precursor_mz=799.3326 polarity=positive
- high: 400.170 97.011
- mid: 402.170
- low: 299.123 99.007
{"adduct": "[2M+H]+", "formula": "C21H25N3O3S", "fragments": "97.011 C5H5S+", "rdbe": "11", "smiles": "COCCN(Cc1cccs1)C(=O)c1nn(CC(C)C)c(=O)c2ccccc12", "instrument": "Bruker timsTOF Pro 2", "collision_energy": "20 eV", "ccs": "275.2"}
